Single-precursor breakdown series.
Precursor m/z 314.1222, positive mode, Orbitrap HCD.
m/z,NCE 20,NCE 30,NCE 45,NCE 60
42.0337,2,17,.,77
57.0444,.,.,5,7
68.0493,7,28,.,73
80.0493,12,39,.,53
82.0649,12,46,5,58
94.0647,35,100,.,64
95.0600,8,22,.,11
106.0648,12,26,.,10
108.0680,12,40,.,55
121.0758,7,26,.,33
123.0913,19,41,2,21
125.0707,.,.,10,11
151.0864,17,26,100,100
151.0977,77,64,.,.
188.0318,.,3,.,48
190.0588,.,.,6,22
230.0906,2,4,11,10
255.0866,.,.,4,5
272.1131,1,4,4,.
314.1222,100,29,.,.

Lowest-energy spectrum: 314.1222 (C13H15F3N5O+) on top. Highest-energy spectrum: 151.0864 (C8H11N2O+) on top.
PRECURSOR_TYPE: [M+H]+
Write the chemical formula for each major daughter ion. 188.0318 C8H5F3NO+, 151.0977 C7H11N4+, 151.0864 C8H11N2O+, 123.0913 C7H11N2+, 121.0758 C7H9N2+, 106.0648 C7H8N+, 94.0647 C6H8N+, 82.0649 C5H8N+
Molecular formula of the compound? C13H14F3N5O
Inferred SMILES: FC(F)(F)c1cccc(OC2CN(CCn3ccnn3)C2)n1
